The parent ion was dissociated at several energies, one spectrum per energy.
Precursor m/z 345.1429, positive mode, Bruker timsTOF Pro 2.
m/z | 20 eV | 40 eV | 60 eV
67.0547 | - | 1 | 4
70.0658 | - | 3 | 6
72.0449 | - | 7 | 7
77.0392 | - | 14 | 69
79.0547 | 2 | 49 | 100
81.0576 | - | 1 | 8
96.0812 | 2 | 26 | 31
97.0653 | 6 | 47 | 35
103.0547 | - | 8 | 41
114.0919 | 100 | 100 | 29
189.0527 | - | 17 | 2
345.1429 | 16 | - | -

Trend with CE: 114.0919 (C6H12NO+) dominant early, 79.0547 (C6H7+) dominant late.
{"adduct": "[M+H]+", "fragments": "189.0527 C9H8F3O+, 114.0919 C6H12NO+, 103.0547 C8H7+, 97.0653 C6H9O+, 96.0812 C6H10N+, 79.0547 C6H7+", "formula": "C16H19F3N2O3", "smiles": "O(c1ccccc1CCNC(=O)NC1CC2CCC1O2)C(F)(F)F"}
